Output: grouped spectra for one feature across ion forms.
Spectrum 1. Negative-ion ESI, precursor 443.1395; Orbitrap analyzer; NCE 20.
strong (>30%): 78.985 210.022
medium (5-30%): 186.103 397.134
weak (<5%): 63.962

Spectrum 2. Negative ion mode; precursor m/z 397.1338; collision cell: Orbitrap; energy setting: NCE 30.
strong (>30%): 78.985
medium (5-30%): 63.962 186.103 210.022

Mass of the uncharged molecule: 398.1413 from 443.1395 as [M+HCOO]-; 398.1411 from 397.1338 as [M-H]-.
MolecularFormula: C20H22N4O3S
Peak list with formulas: from the [M+HCOO]- precursor, 397.134 C20H21N4O3S-; 210.022 C9H8NO3S-; 186.103 C11H12N3-; 78.985 CH3O2S-; 63.962 O2S-
Structure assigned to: 3-(1,3-dimethyl-4-phenyl-1H-pyrazol-5-yl)-1-[4-(methanesulfonylmethyl)phenyl]urea
Please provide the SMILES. O=S(C)(=O)Cc1ccc(NC(=O)Nc2c(-c3ccccc3)c(C)nn2C)cc1
